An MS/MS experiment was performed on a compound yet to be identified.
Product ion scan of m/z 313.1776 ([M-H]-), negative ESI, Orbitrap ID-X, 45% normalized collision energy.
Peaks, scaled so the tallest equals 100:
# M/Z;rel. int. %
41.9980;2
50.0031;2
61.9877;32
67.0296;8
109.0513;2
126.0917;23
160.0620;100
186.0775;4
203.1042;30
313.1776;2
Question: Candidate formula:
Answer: C16H22N6O
Question: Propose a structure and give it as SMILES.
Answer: O=C(NCCNc1ccc(-n2cccn2)nn1)C1CCCCC1
